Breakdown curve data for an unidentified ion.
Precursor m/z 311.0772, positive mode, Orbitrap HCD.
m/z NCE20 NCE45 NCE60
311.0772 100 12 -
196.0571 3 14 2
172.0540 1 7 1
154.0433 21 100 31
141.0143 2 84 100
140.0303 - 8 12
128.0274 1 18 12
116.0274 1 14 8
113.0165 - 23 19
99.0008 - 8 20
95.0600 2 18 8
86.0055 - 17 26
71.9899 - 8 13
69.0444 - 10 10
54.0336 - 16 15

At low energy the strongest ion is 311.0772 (C13H13F2N4OS+), but at high energy 141.0143 (C7H3F2O+) outgrows it.
Which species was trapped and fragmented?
[M+H]+
Predicted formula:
C13H12F2N4OS
Output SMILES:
Cc1nnc(N2CC(NC(=O)c3c(F)cccc3F)C2)s1
